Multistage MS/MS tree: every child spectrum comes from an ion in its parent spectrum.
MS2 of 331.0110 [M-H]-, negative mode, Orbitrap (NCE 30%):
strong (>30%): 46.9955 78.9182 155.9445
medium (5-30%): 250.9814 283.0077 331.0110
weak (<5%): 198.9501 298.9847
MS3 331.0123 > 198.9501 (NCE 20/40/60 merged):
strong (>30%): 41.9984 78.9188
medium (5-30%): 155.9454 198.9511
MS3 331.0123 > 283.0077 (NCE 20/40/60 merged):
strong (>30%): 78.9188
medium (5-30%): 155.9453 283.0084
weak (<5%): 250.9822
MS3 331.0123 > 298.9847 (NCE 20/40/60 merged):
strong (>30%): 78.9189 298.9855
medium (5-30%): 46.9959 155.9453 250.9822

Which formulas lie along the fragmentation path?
C12H16BrN2O2S- -(C6H12OS)-> C6H4BrN2O-
C12H16BrN2O2S- -(CH4S)-> C11H12BrN2O2-
C12H16BrN2O2S- -(CH4O)-> C11H12BrN2OS-
1. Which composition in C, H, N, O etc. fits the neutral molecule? C12H17BrN2O2S
2. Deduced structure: COC(CCSC)CNC(=O)c1cncc(Br)c1
